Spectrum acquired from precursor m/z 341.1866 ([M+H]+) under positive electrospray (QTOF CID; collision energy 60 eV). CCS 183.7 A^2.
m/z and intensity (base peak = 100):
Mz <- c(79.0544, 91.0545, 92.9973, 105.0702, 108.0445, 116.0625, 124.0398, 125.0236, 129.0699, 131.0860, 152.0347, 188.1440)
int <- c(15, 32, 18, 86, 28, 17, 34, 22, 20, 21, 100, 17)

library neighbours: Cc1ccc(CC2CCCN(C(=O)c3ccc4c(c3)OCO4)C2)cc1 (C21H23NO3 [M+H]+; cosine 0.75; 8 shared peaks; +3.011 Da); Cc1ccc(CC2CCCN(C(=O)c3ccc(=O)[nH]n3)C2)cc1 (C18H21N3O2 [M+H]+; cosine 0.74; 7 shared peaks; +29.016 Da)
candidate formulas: C20H24N2O3 (+1.9 ppm), C17H28ClF3O (+3.7 ppm), C15H25ClN6O (+4.4 ppm), C13H29N2O6P (+8.8 ppm); 41 CHNOPSFCl formulas within 10 ppm
formula: C20H24N2O3
smiles: COc1cc(=O)[nH]cc1C(=O)N1CCCCCC1c1cccc(C)c1
name: 4-methoxy-5-[2-(3-methylphenyl)azepane-1-carbonyl]-1,2-dihydropyridin-2-one
